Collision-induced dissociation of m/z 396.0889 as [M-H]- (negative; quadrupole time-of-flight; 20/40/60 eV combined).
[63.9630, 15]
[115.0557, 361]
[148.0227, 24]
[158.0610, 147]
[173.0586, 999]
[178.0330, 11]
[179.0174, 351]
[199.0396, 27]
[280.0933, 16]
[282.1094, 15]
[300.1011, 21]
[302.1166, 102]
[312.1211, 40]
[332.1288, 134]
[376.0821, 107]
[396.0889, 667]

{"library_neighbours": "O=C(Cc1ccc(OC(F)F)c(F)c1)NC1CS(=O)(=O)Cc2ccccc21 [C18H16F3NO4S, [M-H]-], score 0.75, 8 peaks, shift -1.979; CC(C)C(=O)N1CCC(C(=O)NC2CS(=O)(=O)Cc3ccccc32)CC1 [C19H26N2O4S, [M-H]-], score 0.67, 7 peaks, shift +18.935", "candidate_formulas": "C19H18F3NO3S (+0.6 ppm), C19H16ClF4N3 (-1.8 ppm), C22H14F3NO3 (+9.1 ppm), C10H22ClF2N5O5S (-9.2 ppm), C19H19Cl2F2N3 (+9.5 ppm); 173 CHNOPSFCl formulas within 10 ppm", "formula": "C19H18F3NO3S", "fragments": "376.0821 C19H16F2NO3S-; 332.1288 C19H17F3NO-; 302.1166 C18H15F3N-; 179.0174 C9H7O2S-; 173.0586 C9H8F3-; 158.0610 C10H8NO-; 115.0557 C9H7-", "smiles": "N(C(=O)Cc1cccc(CC(F)(F)F)c1)C1CS(=O)(=O)Cc2ccccc21", "name": "N-(2,2-dioxo-3,4-dihydro-1H-2lambda6-benzothiopyran-4-yl)-2-[3-(2,2,2-trifluoroethyl)phenyl]acetamide"}
